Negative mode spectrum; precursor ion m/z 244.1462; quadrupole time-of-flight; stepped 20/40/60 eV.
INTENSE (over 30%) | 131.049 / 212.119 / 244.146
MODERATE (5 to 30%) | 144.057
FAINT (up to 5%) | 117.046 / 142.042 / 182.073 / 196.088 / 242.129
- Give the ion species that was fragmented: [M-H]-
- Theoretical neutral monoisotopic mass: 245.1528
- What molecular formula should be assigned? C14H19N3O
- Tentative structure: COCCC1(CNc2nc3ccccc3[nH]2)CC1
